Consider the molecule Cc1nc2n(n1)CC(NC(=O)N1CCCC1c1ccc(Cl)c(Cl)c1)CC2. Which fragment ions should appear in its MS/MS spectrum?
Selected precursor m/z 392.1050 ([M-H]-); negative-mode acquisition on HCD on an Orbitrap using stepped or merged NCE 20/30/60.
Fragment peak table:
41.9981[46]; 134.0720[11]; 144.9612[58]; 177.0775[100]
214.0188[26]; 392.1047[90]
